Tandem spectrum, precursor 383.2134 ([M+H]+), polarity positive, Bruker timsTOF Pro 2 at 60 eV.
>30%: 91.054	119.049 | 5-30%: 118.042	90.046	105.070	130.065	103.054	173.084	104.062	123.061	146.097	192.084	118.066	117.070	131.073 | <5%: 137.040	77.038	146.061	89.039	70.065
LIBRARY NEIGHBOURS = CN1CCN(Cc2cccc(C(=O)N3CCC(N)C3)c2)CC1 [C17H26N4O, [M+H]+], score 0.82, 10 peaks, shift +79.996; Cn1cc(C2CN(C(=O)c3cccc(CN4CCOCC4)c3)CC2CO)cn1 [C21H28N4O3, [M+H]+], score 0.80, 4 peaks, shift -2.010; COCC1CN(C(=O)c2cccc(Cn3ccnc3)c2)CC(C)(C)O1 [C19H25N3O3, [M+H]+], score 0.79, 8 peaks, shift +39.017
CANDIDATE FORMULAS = C23H27FN2O2 (+1.2 ppm), C16H24F2N8O (+5.3 ppm), C15H28F2N4O5 (+8.8 ppm); 57 CHNOPSFCl formulas within 10 ppm
FORMULA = C23H27FN2O2
FRAGMENTS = 173.084 C11H11NO+; 130.065 C9H8N+; 119.049 C8H7O+; 118.042 C8H6O+; 105.070 C8H9+; 103.054 C8H7+; 91.054 C7H7+; 90.046 C7H6+
DIAGNOSTIC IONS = 91.054 = benzyl/tropylium
GROUPS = amide; tertiary amine; benzene ring; morpholine; pyrrolidine; aryl fluoride
SMILES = N1(Cc2ccc(C(=O)N3CCOC(c4ccc(F)c(C)c4)C3)cc2)CCCC1
NAME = 2-(4-fluoro-3-methylphenyl)-4-{4-[(pyrrolidin-1-yl)methyl]benzoyl}morpholine
